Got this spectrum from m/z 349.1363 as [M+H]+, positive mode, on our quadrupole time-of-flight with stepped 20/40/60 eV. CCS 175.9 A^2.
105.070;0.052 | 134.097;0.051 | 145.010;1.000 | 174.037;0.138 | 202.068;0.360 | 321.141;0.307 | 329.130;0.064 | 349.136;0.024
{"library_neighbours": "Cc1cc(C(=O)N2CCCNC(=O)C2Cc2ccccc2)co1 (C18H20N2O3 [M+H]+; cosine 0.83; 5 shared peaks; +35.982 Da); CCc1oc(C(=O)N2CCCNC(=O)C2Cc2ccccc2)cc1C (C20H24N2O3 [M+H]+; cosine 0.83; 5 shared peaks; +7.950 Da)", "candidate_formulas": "C18H18F2N2O3 (+1.4 ppm), C15H22ClF5O (+3.1 ppm), C14H27Cl2FO4 (+5.7 ppm), C19H25O2PS (-6.5 ppm), C12H27Cl2FN4S (-7.8 ppm); 84 CHNOPSFCl formulas within 10 ppm", "formula": "C18H18F2N2O3", "precursor_ion": "C18H19F2N2O3+", "fragments": "329.130 C18H18FN2O3+, 321.141 C17H19F2N2O2+, 202.068 C9H10F2NO2+, 174.037 C7H6F2NO2+, 145.010 C6H3F2O2+, 105.070 C8H9+", "neutral_losses": "FH (hydrogen fluoride) to 329.130; CO (carbon monoxide) to 321.141", "rdbe": "10", "groups": "amide, lactam, benzene ring, furan", "smiles": "O=C1NCCCN(C(=O)c2ccc(C(F)F)o2)C1Cc1ccccc1"}
